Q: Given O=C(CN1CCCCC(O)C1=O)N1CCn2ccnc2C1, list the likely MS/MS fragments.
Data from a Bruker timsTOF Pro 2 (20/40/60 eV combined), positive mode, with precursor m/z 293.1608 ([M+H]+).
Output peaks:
(293.161,100%) "C14H21N4O3+"
(170.081,57%) "C8H12NO3+"
(142.087,54%) "C7H12NO2+"
(124.087,74%) "C6H10N3+"
(122.072,4%) "C6H8N3+"
(114.092,80%) "C6H12NO+"
(96.081,5%) "C6H10N+"
(85.065,16%) "C5H9O+"
(70.066,9%) "C4H8N+"
